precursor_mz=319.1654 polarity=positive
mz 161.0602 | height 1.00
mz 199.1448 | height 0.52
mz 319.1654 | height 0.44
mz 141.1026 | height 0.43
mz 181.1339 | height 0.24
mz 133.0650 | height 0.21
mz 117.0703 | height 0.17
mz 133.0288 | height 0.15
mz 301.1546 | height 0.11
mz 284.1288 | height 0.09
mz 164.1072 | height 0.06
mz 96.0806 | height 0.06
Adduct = [M+H]+
Formula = C17H22N2O4
Fragments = 161.0602 C10H9O2+; 141.1026 C7H13N2O+; 133.0650 C9H9O+; 133.0288 C8H5O2+; 117.0703 C9H9+
Groups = amide, alcohol, benzene ring, piperidine
Smiles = NC(=O)CC1(O)CCCN(C(=O)c2ccccc2OC2CC2)C1
Instrument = Bruker timsTOF Pro 2
Collision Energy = 20 eV
Ccs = 170.7
